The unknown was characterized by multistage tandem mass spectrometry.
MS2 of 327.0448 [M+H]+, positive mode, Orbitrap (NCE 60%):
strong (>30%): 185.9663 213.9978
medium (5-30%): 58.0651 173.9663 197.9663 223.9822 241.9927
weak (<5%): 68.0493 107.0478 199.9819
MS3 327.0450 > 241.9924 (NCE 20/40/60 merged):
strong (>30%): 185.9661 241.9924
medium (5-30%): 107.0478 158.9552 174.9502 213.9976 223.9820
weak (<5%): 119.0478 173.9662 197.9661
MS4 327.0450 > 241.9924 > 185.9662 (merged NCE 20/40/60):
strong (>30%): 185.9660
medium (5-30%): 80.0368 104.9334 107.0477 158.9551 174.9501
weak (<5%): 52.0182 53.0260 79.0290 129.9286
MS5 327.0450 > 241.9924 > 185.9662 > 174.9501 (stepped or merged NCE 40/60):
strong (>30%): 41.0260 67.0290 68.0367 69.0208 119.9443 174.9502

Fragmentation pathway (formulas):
C12H16BrN4O2+ -(C4H7NO)-> C8H9BrN3O+ -(C3H4O)-> C5H5BrN3+
formula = C12H15BrN4O2
name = 4-(5-bromopyrimidin-2-yl)-N-cyclopropylmorpholine-2-carboxamide
smiles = O=C(NC1CC1)C1CN(c2ncc(Br)cn2)CCO1
